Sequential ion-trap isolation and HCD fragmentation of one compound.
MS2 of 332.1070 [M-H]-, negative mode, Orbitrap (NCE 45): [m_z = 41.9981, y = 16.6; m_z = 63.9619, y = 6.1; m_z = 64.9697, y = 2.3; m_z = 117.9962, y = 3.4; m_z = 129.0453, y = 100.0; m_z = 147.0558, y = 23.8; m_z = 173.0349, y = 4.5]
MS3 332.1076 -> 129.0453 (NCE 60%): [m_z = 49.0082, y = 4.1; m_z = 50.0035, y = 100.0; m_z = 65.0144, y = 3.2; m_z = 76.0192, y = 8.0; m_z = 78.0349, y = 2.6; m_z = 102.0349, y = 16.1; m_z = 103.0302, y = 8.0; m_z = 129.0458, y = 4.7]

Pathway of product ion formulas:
C16H18N3O3S- -(C8H13NO3S)-> C8H5N2-
formula: C16H19N3O3S
smiles: CC1(C)CC(NC(=O)c2ccnc3ccncc23)CCS1(=O)=O
